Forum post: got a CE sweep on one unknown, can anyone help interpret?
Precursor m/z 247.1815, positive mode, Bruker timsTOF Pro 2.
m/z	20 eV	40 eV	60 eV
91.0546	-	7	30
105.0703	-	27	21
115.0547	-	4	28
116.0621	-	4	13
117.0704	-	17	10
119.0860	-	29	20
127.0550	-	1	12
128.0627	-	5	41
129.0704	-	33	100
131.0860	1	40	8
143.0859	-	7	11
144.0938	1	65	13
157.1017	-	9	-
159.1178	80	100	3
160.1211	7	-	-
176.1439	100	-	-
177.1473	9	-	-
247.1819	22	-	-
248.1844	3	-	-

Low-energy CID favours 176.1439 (C12H18N+), whereas high-energy CID favours 129.0704 (C10H9+).
- Ionization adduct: [M+H]+
- Annotate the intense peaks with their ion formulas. 176.1439 C12H18N+, 159.1178 C12H15+, 144.0938 C11H12+, 143.0859 C11H11+, 131.0860 C10H11+, 129.0704 C10H9+, 128.0627 C10H8+, 127.0550 C10H7+
- Predicted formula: C15H22N2O
- Annotated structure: Cc1ccc(C)c(C2CCCN2C(=O)C(C)N)c1
